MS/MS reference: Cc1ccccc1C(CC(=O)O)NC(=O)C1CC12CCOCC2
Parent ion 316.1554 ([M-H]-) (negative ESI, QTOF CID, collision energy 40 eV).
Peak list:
Big peaks: m/z 124.077 [C7H10NO-] 154.088 [C8H12NO2-] 93.072 [C7H9-]
Mid-size peaks: m/z 81.071 [C6H9-] 108.045 [C6H6NO-] 120.046 [C7H6NO-]
